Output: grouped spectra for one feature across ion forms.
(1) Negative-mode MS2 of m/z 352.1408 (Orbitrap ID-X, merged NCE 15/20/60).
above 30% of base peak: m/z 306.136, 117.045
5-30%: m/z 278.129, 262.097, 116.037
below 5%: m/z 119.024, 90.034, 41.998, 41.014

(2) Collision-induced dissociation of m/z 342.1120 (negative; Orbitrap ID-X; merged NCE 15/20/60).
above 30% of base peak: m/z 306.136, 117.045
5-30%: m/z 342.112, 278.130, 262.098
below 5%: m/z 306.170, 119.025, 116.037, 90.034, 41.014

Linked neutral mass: 307.1426 from 352.1408 as [M+HCOO]-; 307.1426 from 342.1120 as [M+Cl]-
Based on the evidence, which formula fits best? C17H17N5O. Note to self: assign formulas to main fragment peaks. from the [M+Cl]- precursor, 306.136 C17H16N5O-. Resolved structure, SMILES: CC(C)c1ccc(NC(=O)c2cccc(-n3cnnn3)c2)cc1.
